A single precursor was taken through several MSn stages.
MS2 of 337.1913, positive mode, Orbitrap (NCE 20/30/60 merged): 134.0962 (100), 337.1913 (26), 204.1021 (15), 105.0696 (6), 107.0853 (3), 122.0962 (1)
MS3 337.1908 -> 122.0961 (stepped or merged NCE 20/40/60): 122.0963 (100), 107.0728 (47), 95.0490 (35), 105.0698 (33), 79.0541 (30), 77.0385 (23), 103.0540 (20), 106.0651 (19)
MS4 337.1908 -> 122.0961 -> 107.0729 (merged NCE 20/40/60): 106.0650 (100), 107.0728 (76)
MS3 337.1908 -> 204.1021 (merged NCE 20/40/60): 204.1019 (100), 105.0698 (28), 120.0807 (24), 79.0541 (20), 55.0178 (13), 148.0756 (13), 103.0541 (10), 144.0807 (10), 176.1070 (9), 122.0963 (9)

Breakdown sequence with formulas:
C21H25N2O2+ -(C13H13NO2)-> C8H12N+ -(CH3)-> C7H9N+
C21H25N2O2+ -(C9H11N)-> C12H14NO2+
Adduct: [M+H]+
Formula: C21H24N2O2
Smiles: Cc1ccc(NC(=O)C2CC(=O)N(c3ccc(C)cc3C)C2)c(C)c1
